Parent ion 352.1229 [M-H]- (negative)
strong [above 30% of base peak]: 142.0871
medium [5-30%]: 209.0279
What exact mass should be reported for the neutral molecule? 353.1297. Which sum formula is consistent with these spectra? C17H23NO5S. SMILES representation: CCS(=O)(=O)c1ccc(CC(=O)NC2(C(=O)O)CCCCC2)cc1. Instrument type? Orbitrap ID-X. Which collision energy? 30% (normalized).
